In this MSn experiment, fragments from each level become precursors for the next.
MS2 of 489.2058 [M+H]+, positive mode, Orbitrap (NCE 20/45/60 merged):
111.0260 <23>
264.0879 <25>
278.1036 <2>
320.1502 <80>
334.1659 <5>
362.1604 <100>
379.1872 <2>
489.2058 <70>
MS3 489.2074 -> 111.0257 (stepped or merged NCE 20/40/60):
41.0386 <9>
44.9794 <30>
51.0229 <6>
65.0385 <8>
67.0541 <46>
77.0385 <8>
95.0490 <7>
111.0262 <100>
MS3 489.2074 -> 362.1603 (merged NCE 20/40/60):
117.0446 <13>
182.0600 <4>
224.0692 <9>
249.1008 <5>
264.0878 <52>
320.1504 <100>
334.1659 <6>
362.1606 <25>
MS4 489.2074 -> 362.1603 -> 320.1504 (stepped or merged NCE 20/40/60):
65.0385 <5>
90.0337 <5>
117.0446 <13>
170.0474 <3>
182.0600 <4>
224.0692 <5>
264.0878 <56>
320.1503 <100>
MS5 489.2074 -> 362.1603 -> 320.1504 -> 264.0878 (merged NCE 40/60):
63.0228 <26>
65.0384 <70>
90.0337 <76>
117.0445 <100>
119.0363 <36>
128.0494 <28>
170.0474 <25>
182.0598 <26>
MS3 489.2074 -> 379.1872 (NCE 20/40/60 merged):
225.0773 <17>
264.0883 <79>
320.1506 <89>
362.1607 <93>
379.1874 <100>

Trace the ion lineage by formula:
C26H29N6O2S+ -(C20H22N6O2)-> C6H7S+
C26H29N6O2S+ -(C6H9NS)-> C20H20N5O2+ -(C2H2O)-> C18H18N5O+ -(C4H8)-> C14H10N5O+
C26H29N6O2S+ -(C6H6S)-> C20H23N6O2+
Anyone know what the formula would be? C26H28N6O2S
Suggested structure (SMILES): CCCCOc1ccc(-c2cc3c4nnc(CCC(=O)NCCc5cccs5)n4ccn3n2)cc1
